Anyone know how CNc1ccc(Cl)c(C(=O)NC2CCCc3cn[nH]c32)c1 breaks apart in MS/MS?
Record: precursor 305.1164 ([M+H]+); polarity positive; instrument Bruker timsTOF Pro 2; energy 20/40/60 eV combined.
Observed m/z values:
>30%: m/z 121.077
5-30%: m/z 94.066, 185.048
<5%: m/z 77.040, 104.051, 140.026, 168.021
CCS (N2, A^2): 253.1
